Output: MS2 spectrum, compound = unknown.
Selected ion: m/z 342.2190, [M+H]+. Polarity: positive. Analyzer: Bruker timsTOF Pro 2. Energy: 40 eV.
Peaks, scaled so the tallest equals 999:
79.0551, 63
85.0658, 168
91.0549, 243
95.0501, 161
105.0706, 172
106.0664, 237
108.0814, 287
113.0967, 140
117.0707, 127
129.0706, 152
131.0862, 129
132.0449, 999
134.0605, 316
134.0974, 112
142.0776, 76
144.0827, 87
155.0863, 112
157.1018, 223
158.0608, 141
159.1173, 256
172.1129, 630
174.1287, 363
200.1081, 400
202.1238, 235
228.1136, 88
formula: C20H27N3O2
groups: amide, benzene ring, pyrazole
smiles: CCOC1(C(=O)Nc2cccc(Cn3nc(C)cc3C)c2)CCCC1
name: N-{3-[(3,5-dimethyl-1H-pyrazol-1-yl)methyl]phenyl}-1-ethoxycyclopentane-1-carboxamide
